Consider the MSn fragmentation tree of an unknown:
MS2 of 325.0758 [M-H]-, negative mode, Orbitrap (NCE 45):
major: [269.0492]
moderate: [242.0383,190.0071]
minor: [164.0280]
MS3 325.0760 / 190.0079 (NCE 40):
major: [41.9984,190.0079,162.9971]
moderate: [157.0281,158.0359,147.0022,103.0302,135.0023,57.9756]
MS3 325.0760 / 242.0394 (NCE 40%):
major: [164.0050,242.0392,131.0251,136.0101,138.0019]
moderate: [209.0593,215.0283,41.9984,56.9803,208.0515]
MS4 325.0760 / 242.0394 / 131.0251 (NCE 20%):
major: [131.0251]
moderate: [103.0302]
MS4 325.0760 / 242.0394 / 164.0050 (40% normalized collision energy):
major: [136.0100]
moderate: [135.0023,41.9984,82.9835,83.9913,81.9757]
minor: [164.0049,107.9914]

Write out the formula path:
C16H13N4O2S-, minus C8H9NO gives C8H4N3OS-
Formula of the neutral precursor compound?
C16H14N4O2S
Which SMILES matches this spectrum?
CCC(=O)Nc1nc2ccc(NC(=O)c3cccnc3)cc2s1
